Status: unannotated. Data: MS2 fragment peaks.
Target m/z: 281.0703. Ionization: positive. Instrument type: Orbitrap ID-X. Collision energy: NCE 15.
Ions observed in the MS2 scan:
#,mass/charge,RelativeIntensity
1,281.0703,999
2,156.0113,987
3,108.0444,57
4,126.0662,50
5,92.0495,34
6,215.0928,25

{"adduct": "[M+H]+", "formula": "C11H12N4O3S", "smiles": "COc1nccnc1NS(=O)(=O)c1ccc(N)cc1", "name": "Sulfalene"}
